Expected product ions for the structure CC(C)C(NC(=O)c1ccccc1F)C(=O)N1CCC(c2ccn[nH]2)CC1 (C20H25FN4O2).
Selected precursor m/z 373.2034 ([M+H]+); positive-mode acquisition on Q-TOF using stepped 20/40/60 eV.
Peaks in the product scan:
(95.029,4); (123.025,46); (135.093,4); (150.103,11); (152.119,100); (194.098,25); (222.094,6)
